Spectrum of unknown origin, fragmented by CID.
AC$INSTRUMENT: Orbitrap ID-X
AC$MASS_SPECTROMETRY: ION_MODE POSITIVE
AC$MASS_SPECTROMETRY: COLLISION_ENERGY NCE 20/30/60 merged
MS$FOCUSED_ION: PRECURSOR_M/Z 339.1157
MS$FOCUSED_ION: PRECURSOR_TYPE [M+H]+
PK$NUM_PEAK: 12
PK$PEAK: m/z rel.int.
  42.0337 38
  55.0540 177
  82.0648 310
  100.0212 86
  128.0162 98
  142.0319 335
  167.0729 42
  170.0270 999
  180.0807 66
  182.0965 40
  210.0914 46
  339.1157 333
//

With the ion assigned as [M+H]+, the free molecule has mass 339.1157 - 1.0073 = 338.1084.
Tolerance 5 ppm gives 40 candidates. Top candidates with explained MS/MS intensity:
C9H16F2N8O2S -0.2 ppm, 100%
C11H22N4O4S2 +0.5 ppm, 100%
C19H18N2O2S -1.4 ppm, 100%
C12H15FN8OS +3.2 ppm, 100%
C16H19FN2O3S -4.8 ppm, 100%
Equal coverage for C19H18N2O2S and C11H22N4O4S2 in the MS/MS; the formula we report is C19H18N2O2S (-1.4 ppm, RDBE 12).
Taking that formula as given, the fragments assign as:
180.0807 C13H10N+, loss of C6H9NO2S
170.0270 C7H8NO2S+, loss of C12H11N
142.0319 C6H8NOS+, loss of C13H11NO
128.0162 C5H6NOS+, loss of C14H13NO
100.0212 C4H6NS+, loss of C15H13NO2
Annotation: Cc1nc(SCC(=O)N(c2ccccc2)c2ccccc2)oc1C, C19H18N2O2S
